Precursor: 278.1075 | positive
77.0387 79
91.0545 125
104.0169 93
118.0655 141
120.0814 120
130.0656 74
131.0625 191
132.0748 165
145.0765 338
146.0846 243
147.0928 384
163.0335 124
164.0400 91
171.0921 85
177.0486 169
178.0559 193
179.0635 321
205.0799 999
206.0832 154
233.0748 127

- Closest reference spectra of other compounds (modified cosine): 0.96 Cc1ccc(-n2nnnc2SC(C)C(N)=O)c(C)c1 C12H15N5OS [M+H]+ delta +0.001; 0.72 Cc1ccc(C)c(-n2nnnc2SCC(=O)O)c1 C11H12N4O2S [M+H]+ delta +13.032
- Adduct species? [M+H]+
- Predicted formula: C12H15N5OS
- Which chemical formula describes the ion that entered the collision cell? C12H16N5OS+
- Notable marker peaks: 77.0387 = phenyl
- Resolved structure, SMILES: Cc1cccc(C)c1-n1nnnc1SC(C)C(N)=O
- MS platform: Bruker timsTOF Pro 2
- CE: 20/40/60 eV combined
- Collision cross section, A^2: 158.2
